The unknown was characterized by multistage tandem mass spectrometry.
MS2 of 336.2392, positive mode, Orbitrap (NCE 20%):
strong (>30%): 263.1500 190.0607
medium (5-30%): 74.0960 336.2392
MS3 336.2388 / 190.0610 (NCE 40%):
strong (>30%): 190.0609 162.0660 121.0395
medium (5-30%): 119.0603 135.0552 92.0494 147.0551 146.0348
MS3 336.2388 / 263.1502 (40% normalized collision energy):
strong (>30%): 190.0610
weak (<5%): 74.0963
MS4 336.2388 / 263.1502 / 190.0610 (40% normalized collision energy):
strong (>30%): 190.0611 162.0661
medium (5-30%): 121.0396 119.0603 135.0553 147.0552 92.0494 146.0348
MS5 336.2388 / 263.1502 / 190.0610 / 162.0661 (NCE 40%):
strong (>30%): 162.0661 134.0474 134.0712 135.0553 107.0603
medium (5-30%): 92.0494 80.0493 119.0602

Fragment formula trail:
C17H30N5O2+, minus C8H22N2 gives C9H8N3O2+
C17H30N5O2+, minus C4H11N gives C13H19N4O2+, minus C4H11N gives C9H8N3O2+, minus CO gives C8H8N3O+
1. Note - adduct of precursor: [M+H]+
2. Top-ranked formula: C17H29N5O2
3. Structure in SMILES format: CCN(CC)C(=O)Nc1cc(NC(=O)N(CC)CC)c(C)nc1C
4. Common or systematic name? N'-(5-{[(diethylamino)carbonyl]amino}-2,6-dimethyl-3-pyridinyl)-N,N-diethylurea
